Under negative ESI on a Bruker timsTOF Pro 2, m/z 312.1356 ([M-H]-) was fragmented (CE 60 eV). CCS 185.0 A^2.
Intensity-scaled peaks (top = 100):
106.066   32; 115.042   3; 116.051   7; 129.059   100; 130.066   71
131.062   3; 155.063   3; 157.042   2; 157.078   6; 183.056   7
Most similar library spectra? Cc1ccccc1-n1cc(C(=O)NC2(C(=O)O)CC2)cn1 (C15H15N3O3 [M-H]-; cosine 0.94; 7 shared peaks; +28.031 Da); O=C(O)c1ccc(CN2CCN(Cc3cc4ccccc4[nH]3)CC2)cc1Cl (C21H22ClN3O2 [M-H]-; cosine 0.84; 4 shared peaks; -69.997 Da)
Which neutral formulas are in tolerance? C17H19N3O3 (+0.8 ppm), C16H24ClNO3 (-5.1 ppm), C13H15N9O (+9.3 ppm); 36 CHNOPSFCl formulas within 10 ppm
Which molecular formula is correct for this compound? C17H19N3O3
Precursor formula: C17H18N3O3-
Can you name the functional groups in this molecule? carboxylic acid; amide; benzene ring; pyrazole
Q: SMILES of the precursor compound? Cc1ccccc1-n1cc(C(=O)NC(C)(C(=O)O)C2CC2)cn1
What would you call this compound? 2-cyclopropyl-2-{[1-(2-methylphenyl)-1H-pyrazol-4-yl]formamido}propanoic acid
